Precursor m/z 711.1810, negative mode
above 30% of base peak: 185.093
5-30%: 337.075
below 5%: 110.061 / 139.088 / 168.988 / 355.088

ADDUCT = [2M-H]-
NEUTRAL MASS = 356.0939
FORMULA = C16H18ClFN2O4
FRAGMENTS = 185.093 C8H13N2O3-, 139.088 C7H11N2O-
SMILES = CNC(=O)C1CCC(C(=O)O)N(C(=O)Cc2ccc(Cl)c(F)c2)C1
INSTRUMENT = Bruker timsTOF Pro 2
COLLISION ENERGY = 60 eV
CCS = 259.1
